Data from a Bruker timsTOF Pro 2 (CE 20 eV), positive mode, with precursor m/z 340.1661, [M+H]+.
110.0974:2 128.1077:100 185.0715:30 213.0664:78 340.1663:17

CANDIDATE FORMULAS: C12H27ClN5O2P (-0.8 ppm), C13H27Cl2N5O (-1.3 ppm), C19H21N3O3 (+1.6 ppm), C13H22N7O2P (+4.6 ppm), C14H27F2N3S2 (-7.7 ppm); 44 CHNOPSFCl formulas within 10 ppm
FORMULA: C19H21N3O3
NAME: 2-(2-{4-hydroxy-octahydrocyclopenta[c]pyrrol-2-yl}-2-oxoethyl)-6-phenyl-2,3-dihydropyridazin-3-one
SMILES: O=C(Cn1nc(-c2ccccc2)ccc1=O)N1CC2CCC(O)C2C1
